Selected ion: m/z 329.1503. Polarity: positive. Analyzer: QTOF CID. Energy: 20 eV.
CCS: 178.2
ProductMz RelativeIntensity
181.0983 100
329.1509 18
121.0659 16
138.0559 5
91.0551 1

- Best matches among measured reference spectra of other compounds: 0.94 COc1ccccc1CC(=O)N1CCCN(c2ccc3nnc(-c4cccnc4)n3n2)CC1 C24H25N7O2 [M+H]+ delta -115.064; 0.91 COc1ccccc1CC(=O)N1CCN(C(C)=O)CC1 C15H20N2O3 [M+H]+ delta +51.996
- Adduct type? [M+H]+
- Top-ranked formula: C18H20N2O4
- Write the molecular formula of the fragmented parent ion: C18H21N2O4+
- Identify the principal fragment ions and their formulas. 181.0983 C9H13N2O2+; 138.0559 C7H8NO2+; 121.0659 C8H9O+
- Calc. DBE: 10
- Canonical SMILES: COc1ccccc1CC(=O)N1CCN(C(=O)c2ccco2)CC1
